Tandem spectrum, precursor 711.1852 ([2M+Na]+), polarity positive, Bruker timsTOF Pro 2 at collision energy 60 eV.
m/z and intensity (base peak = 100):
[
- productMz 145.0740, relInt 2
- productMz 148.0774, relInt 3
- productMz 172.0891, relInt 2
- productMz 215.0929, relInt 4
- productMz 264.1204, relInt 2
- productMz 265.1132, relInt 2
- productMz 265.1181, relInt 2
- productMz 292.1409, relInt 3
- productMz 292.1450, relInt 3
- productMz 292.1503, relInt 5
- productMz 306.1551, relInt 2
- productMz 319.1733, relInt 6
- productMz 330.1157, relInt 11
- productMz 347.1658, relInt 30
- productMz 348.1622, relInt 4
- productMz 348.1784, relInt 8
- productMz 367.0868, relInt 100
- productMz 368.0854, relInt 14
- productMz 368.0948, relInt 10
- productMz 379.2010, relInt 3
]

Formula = C18H14F2N2O3
Smiles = COC(=O)C(NC(=O)c1cccc2[nH]ccc12)c1ccc(F)cc1F
